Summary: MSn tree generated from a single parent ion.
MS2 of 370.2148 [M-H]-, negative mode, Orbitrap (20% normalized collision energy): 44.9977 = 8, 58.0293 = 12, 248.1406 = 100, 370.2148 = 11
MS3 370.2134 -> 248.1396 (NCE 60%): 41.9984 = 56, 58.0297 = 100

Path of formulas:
C21H28N3O3- -(C8H10O)-> C13H18N3O2-
Which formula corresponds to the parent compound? C21H29N3O3. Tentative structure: CC(=O)NCC12CC(C(=O)NCCc3ccccc3)(C1)C1(CCNCC1)O2.
